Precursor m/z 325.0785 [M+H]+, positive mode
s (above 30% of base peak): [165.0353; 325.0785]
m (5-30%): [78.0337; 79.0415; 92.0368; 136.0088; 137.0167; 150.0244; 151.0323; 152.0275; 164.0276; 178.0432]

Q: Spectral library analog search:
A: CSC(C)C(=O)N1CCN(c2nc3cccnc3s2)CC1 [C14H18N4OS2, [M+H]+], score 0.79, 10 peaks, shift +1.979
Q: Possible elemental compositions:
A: C13H16N4O2S2 (-0.8 ppm), C19H14FO2P (-1.0 ppm), C12H12N4O7 (+1.9 ppm); 46 CHNOPSFCl formulas within 5 ppm
Q: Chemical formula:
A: C13H16N4O2S2
Q: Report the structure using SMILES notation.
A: O=S(=O)(C1CC1)N1CCN(c2nc3cnccc3s2)CC1
Q: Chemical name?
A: 1-(cyclopropanesulfonyl)-4-{[1,3]thiazolo[4,5-c]pyridin-2-yl}piperazine
Q: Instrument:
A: Orbitrap ID-X, MSn scans merged into one pseudo-MS2
Q: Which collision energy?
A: NCE 20/40/60 merged
